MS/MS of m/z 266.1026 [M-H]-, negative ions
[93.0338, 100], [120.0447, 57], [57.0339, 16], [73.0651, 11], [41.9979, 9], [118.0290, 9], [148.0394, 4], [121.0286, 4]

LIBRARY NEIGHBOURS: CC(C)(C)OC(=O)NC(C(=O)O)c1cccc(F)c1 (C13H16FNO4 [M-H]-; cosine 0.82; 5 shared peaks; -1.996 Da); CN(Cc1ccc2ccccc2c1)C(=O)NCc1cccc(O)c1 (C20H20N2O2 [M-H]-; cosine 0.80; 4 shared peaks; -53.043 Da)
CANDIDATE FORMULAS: C7H18N5O4P (+0.9 ppm), C11H19F2NO2S (-2.2 ppm), C13H17NO5 (-3.0 ppm); 6 CHNOPSFCl formulas within 5 ppm
FORMULA: C13H17NO5
DIAGNOSTIC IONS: 41.9979 = cyanate
SMILES: CC(C)(C)OC(=O)NC(C(=O)O)c1ccc(O)cc1
INSTRUMENT: Orbitrap ID-X
COLLISION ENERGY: NCE 60
